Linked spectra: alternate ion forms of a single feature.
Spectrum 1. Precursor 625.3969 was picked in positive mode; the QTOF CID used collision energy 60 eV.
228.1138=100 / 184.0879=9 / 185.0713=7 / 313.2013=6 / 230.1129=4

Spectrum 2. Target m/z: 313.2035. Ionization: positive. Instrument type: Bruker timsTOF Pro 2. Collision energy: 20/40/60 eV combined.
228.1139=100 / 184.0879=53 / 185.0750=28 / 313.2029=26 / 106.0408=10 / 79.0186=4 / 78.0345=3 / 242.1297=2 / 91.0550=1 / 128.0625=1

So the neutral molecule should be 312.1948 from 625.3969 as [2M+H]+, 312.1962 from 313.2035 as [M+H]+.
1. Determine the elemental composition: C18H24N4O
2. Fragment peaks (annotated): from the [M+H]+ precursor, 228.1139 C13H14N3O+; 184.0879 C11H10N3+; 106.0408 C5H4N3+; 79.0186 C5H3O+; 78.0345 C5H4N+
3. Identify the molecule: 1-(3-benzyl-1H-pyrazole-5-carbonyl)-2,2,4-trimethylpiperazine
4. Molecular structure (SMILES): [nH]1nc(Cc2ccccc2)cc1C(=O)N1CCN(C)CC1(C)C
